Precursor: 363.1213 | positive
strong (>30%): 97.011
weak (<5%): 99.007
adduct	[M+H]+
candidate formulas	C15H23FN2O3S2 (+1.7 ppm), C16H11FN10 (-3.3 ppm), C22H18O5 (-3.9 ppm), C18H14F4N4 (-4.0 ppm); 115 CHNOPSFCl formulas within 10 ppm
formula	C15H23FN2O3S2
smiles	CCS(=O)(=O)CC(=O)N(C)CC1CC(F)CN1Cc1cccs1
instrument	Bruker timsTOF Pro 2
collision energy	40 eV
ccs	175.0
